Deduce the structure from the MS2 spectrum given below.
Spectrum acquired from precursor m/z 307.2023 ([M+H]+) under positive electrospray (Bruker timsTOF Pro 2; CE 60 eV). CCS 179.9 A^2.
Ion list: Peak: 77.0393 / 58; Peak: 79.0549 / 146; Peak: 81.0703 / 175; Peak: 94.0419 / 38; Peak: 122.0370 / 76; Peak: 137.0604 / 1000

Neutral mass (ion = [M+H]+): 307.2023 - 1.0073 = 306.1950 Da.
Candidate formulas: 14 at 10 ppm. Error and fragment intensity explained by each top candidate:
C10H26N8OS 0.0 ppm, 96%
C14H27FN2O4 -1.5 ppm, 97%
C17H26N2O3 +2.2 ppm, 100%
C12H27ClN6O +5.0 ppm, 86%
Top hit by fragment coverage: C17H26N2O3 [+2.2 ppm, RDBE 6]
Consistent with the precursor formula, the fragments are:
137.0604 C8H9O2+, loss of C9H18N2O
122.0370 C7H6O2+, loss of C10H21N2O
81.0703 C6H9+, loss of C11H18N2O3
79.0549 C6H7+, loss of C11H20N2O3
77.0393 C6H5+, loss of C11H22N2O3
Which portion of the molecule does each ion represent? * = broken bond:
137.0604 *C(=O)c1cc(C)c(CC)o1
It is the C17H26N2O3 compound drawn as CCc1oc(C(=O)N2CCN(CC3CCOC3)CC2)cc1C.
